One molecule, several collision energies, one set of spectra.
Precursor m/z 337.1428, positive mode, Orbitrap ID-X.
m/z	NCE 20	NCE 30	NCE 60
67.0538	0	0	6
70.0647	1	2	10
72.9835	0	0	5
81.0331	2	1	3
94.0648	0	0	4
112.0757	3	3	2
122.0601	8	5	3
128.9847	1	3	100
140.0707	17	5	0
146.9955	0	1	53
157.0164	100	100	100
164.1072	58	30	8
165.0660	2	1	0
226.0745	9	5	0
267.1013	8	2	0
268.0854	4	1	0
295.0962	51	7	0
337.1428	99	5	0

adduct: [M+H]+
fragments: 295.0962 C13H16ClN4O2+; 164.1072 C10H14NO+; 157.0164 C6H6ClN2O+; 128.9847 C4H2ClN2O+
formula: C16H21ClN4O2
name: 5-[1-(4-CHLORO-1-ETHYL-1H-PYRAZOLE-5-CARBONYL)PYRROLIDIN-2-YL]-3-(PROPAN-2-YL)-1,2-OXAZOLE
smiles: CCn1ncc(Cl)c1C(=O)N1CCCC1c1cc(C(C)C)no1
